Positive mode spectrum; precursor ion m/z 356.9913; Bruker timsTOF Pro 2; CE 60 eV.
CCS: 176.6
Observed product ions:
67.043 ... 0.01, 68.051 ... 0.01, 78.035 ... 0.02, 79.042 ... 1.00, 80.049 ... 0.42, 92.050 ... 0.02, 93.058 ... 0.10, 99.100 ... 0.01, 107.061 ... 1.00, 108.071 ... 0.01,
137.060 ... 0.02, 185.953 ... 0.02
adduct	[M+H]+
precursor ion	C13H14BrN2O3S+
formula	C13H13BrN2O3S
smiles	COc1cc(S(=O)(=O)NCc2cccnc2)ccc1Br
